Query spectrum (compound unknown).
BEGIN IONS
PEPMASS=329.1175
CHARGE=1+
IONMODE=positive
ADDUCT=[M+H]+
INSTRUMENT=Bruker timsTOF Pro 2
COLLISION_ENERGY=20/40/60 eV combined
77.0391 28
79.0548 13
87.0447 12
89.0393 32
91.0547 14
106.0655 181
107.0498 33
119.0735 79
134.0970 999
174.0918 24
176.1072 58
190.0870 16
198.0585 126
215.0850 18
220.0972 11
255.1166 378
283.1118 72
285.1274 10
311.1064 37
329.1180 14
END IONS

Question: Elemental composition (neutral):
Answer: C14H20N2O5S
Question: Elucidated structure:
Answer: CCNS(=O)(=O)c1ccc(CNC(=O)C(C)(C)C(=O)O)cc1
